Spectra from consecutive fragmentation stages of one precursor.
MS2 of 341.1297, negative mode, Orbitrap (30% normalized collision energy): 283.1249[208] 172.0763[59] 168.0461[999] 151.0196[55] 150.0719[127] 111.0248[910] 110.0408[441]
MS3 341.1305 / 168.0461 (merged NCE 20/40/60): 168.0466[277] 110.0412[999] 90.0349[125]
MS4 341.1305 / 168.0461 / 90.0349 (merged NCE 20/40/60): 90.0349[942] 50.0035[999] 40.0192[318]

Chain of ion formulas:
C19H18FN2O3-, minus C11H11NO gives C8H7FNO2-, minus C2H3FO2 gives C6H4N-
ADDUCT: [M-H]-
FORMULA: C19H19FN2O3
SMILES: O=C(COc1ccc(F)cc1)NC1CCC(=O)NC1c1ccccc1
